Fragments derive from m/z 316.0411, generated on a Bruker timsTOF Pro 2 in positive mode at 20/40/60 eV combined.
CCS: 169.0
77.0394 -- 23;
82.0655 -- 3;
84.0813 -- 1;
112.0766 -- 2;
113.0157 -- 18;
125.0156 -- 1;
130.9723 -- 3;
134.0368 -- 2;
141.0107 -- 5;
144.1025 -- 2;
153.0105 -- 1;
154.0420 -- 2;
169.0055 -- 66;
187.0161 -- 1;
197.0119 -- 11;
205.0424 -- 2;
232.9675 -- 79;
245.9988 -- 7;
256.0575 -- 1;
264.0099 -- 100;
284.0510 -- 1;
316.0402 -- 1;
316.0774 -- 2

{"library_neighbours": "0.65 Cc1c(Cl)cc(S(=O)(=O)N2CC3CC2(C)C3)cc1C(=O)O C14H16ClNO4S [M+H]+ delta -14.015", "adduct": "[M+H]+", "candidate_formulas": "C10H15ClFNO5S (-1.7 ppm), C13H14ClNO4S (+2.0 ppm), C10H16F2NO2PS2 (+3.2 ppm), C8H14ClF4NO3S (+6.1 ppm); 76 CHNOPSFCl formulas within 10 ppm", "formula": "C13H14ClNO4S", "precursor_ion": "C13H15ClNO4S+", "name": "5-[(but-2-yn-1-yl)(methyl)sulfamoyl]-3-chloro-2-methylbenzoic acid", "smiles": "CC#CCN(C)S(=O)(=O)c1cc(Cl)c(C)c(C(=O)O)c1"}
